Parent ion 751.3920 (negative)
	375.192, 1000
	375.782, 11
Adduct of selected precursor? [2M-H]-. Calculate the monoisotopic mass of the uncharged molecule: 376.1998. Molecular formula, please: C20H28N2O5. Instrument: Bruker timsTOF Pro 2. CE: 20 eV. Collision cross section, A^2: 266.5.
